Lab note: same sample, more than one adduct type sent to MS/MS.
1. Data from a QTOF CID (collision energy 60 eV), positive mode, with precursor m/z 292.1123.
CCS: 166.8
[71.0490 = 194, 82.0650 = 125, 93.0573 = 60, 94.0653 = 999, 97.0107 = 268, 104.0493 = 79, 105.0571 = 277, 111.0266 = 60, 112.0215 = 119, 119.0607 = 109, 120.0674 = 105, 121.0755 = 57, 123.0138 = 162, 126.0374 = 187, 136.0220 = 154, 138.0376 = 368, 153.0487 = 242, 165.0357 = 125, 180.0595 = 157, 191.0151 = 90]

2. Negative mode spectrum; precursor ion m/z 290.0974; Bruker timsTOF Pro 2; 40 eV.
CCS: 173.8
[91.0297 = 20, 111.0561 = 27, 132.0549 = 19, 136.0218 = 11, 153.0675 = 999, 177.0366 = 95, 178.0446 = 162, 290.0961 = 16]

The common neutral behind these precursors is 291.1050 from 292.1123 as [M+H]+, 291.1047 from 290.0974 as [M-H]-.
Formula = C14H17N3O2S
Fragments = from the [M+H]+ precursor, 180.0595 C8H10N3S+; 153.0487 C7H9N2S+; 94.0653 C6H8N+; 82.0650 C5H8N+; 71.0490 C4H7O+
Smiles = Cn1cccc1-c1csc(NC(=O)CC2CCCO2)n1
Name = N-[4-(1-methyl-1H-pyrrol-2-yl)-1,3-thiazol-2-yl]-2-(oxolan-2-yl)acetamide
